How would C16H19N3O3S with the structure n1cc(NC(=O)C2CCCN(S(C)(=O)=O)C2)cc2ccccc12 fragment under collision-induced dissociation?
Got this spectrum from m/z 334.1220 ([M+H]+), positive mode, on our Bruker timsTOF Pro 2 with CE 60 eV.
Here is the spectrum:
mz = 171.056 145.077 199.088 84.081 117.058 144.069 197.072 169.077 185.072 130.065 128.050 157.077 146.061 116.050 110.061 82.065
int = 100 92 58 41 40 40 21 15 14 11 10 9 8 7 7 7
